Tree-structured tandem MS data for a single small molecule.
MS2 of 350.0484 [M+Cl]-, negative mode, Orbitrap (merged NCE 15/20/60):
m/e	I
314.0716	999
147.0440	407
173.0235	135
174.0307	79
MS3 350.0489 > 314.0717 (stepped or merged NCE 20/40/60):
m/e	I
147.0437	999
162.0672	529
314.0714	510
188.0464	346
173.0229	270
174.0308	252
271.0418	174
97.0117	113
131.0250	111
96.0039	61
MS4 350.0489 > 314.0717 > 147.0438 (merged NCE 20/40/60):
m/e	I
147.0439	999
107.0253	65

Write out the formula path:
C14H13ClN5O2S- -(ClH)-> C14H12N5O2S-
1. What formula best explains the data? C14H13N5O2S
2. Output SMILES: c1nnnn1-c1cc(NC(=O)Cc2cccs2)cc(OC)c1
